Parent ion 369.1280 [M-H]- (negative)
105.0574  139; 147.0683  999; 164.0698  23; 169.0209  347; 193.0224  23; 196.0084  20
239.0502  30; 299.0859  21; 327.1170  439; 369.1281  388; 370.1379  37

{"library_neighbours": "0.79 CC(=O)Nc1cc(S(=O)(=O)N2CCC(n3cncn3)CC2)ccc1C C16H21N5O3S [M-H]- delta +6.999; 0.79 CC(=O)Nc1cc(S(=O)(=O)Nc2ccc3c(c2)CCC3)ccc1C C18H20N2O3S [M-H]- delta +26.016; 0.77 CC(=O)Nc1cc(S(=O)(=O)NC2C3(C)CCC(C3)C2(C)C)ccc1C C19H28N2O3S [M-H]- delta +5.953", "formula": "C20H22N2O3S", "fragments": "327.1170 C18H19N2O2S-, 169.0209 C7H7NO2S-, 147.0683 C9H9NO-", "neutral_losses": "C2H2O (ketene) to 327.1170", "smiles": "N1(S(=O)(=O)c2ccc(C)c(NC(C)=O)c2)CC2CCC1c1ccccc12", "instrument": "Bruker timsTOF Pro 2", "collision_energy": "40 eV", "ccs": "205.8"}
